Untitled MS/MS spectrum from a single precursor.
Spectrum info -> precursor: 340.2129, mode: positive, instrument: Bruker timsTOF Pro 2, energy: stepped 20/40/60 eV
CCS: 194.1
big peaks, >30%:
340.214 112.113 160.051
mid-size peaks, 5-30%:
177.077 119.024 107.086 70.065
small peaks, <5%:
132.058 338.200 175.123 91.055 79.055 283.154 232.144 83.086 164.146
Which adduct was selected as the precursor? [M+H]+. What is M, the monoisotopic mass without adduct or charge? 339.2059. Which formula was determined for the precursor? C19H26N5O+. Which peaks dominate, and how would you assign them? 177.077 C8H9N4O+; 160.051 C8H6N3O+; 112.113 C7H14N+; 107.086 C8H11+; 70.065 C4H8N+. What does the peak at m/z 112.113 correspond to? C7H14N+. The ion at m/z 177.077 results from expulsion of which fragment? C11H17N. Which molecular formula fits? C19H25N5O. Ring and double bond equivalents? 10. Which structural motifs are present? amide; tertiary amine; pyridine; piperidine. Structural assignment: Cc1nnc2ccc(C(=O)NC3C4CCCC3CN(C3CC3)C4)cn12. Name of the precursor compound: N-{3-cyclopropyl-3-azabicyclo[3.3.1]nonan-9-yl}-3-methyl-[1,2,4]triazolo[4,3-a]pyridine-6-carboxamide.
